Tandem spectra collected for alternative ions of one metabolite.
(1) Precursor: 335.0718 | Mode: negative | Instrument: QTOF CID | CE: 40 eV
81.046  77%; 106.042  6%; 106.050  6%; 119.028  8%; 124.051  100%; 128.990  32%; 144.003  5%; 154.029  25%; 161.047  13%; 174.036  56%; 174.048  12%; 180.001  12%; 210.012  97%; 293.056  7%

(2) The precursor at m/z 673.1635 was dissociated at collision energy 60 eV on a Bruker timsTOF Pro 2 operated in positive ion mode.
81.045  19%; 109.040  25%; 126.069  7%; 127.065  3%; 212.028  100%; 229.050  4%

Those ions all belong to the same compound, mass 336.0791 from 335.0718 as [M-H]-; 336.0781 from 673.1635 as [2M+H]+.
Q: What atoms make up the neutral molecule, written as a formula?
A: C15H14ClFN4O2
Q: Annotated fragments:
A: from the [2M+H]+ precursor, 212.028 C10H8ClFNO+; 109.040 C5H5N2O+; 81.045 C4H5N2+
Q: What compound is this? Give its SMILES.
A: O=C(Cc1ccn[nH]1)NC1CC(=O)N(c2ccc(Cl)c(F)c2)C1
